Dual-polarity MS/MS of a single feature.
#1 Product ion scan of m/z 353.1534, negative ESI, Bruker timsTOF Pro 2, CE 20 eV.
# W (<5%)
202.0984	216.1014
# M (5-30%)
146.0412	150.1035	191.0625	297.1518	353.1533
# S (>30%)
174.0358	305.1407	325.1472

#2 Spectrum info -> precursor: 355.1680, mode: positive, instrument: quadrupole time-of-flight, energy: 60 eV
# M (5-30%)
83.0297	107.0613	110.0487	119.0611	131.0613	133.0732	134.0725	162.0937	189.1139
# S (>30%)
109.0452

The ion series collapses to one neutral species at 354.1607 from 353.1534 as [M-H]-, 354.1607 from 355.1680 as [M+H]+.
Which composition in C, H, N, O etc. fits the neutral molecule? C18H19FN6O
Identify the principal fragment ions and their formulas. from the [M-H]- precursor, 216.1014 C11H12N4O-, 150.1035 C8H12N3-
Elucidated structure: O=C(c1cn(Cc2cccc(F)c2)nn1)N1CCCC(c2ccn[nH]2)C1
